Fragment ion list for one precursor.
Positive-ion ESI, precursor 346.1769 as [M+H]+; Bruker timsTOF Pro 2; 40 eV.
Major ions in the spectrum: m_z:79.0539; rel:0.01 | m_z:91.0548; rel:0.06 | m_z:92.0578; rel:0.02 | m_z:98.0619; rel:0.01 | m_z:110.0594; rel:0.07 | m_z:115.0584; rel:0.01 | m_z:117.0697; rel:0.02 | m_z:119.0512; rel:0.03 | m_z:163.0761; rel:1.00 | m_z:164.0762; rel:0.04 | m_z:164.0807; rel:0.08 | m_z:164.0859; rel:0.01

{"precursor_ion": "C18H24N3O4+", "diagnostic_ions": "91.0548 = benzyl/tropylium", "formula": "C18H23N3O4", "groups": "urea, benzene ring", "smiles": "Cc1noc(C)c1CN(C)C(=O)NC(C)c1ccc2c(c1)OCCO2"}
